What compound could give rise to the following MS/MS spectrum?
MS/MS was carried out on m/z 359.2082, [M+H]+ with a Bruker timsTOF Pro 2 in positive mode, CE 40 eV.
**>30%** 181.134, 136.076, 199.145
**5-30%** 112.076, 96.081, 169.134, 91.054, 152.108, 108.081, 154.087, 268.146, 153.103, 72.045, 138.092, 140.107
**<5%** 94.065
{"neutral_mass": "358.2005", "precursor_ion": "C19H27N4O3+", "fragments": "199.145 C10H19N2O2+; 181.134 C10H17N2O+; 169.134 C9H17N2O+; 152.108 C9H14NO+; 136.076 C8H10NO+; 112.076 C6H10NO+; 96.081 C6H10N+; 91.054 C7H7+", "diagnostic_ions": "91.054 = benzyl/tropylium", "formula": "C19H26N4O3", "rdbe": "9", "groups": "amide; alcohol; tertiary amine; benzene ring; piperidine", "name": "2-{1-[(3-benzyl-1,2,4-oxadiazol-5-yl)methyl]-3-hydroxypiperidin-3-yl}-N,N-dimethylacetamide", "smiles": "CN(C)C(=O)CC1(O)CCCN(Cc2nc(Cc3ccccc3)no2)C1"}
